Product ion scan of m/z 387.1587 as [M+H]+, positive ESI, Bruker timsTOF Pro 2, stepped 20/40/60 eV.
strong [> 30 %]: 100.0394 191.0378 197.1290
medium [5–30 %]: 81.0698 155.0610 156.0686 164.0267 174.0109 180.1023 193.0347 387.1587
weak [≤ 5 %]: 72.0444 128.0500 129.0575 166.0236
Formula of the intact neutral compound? C20H23ClN4O2
Give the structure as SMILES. O=C1CCC(=O)N1C1CCC(NCc2c[nH]nc2-c2cccc(Cl)c2)CC1
